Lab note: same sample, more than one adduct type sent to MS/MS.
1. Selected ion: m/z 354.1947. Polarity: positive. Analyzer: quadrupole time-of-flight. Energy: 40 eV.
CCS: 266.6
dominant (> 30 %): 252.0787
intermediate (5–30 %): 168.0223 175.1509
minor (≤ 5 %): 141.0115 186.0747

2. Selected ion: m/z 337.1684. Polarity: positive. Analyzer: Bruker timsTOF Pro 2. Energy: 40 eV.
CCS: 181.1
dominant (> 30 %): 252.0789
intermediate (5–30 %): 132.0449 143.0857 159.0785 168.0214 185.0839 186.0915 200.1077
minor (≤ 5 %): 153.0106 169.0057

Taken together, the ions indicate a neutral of 336.1609 from 354.1947 as [M+NH4]+, 336.1611 from 337.1684 as [M+H]+.
Q: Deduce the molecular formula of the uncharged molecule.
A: C18H25ClN2O2
Q: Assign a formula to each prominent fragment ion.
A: from the [M+H]+ precursor, 252.0789 C13H15ClNO2+; 200.1077 C13H14NO+; 186.0915 C12H12NO+; 185.0839 C9H14ClN2+; 168.0214 C8H7ClNO+
Q: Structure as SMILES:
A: C=C(C)CN(C)C(=O)c1cc(CNC(=O)C(C)(C)C)ccc1Cl
